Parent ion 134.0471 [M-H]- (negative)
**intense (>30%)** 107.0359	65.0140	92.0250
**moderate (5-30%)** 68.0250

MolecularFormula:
C5H5N5
Biosynthetic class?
Alkaloids; Pseudoalkaloids
Resolved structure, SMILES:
Nc1ncnc2nc[nH]c12
Putative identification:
adenine
Which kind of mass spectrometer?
Orbitrap ID-X
Collision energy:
NCE 60
